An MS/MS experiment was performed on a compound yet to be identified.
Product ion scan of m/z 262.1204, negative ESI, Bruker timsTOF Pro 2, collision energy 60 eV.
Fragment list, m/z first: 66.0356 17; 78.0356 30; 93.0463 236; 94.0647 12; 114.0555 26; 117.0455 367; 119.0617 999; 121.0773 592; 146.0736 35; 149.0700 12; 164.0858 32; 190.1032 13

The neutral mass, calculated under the [M-H]- assumption, is 262.1204 + 1.0073 = 263.1277 Da.
Searched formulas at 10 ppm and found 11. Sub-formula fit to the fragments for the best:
C13H17N3O3 +2.6 ppm, 99%
C11H22NO4P -3.7 ppm, 99%
C7H18N7O2P +6.5 ppm, 84%
C11H14FN7 -6.8 ppm, 97%
Candidate C13H17N3O3 preferred (+2.6 ppm, RDBE 7); candidates such as C11H22NO4P achieve the same coverage only with more heteroatom kinds.
Candidate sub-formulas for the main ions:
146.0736 C8H8N3-, loss of C5H8O3
121.0773 C7H9N2-, loss of C6H7NO3
119.0617 C7H7N2-, loss of C6H9NO3
117.0455 C7H5N2-, loss of C6H11NO3
93.0463 C5H5N2-, loss of C8H11NO3
78.0356 C5H4N-, loss of C8H12N2O3
Taken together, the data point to O=C(O)C1CCN(C(=O)c2n[nH]c3c2CCCC3)C1 (C13H17N3O3).
